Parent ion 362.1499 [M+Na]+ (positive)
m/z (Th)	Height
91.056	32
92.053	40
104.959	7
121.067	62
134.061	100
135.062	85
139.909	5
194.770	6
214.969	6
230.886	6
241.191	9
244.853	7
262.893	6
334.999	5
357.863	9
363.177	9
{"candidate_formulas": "C16H28ClF2NS (+2.3 ppm), C19H21N3O3 (+7.0 ppm), C15H30ClNO3S (-8.3 ppm); 43 CHNOPSFCl formulas within 10 ppm", "formula": "C19H21N3O3", "fragments": "134.061 C8H8NO+; 121.067 C8H9O+; 91.056 C7H7+", "diagnostic_ions": "91.056 = benzyl/tropylium", "smiles": "COc1cccc(COc2cccc(NCc3noc(C)n3)c2C)c1", "instrument": "Bruker timsTOF Pro 2", "collision_energy": "60 eV", "ccs": "177.2"}
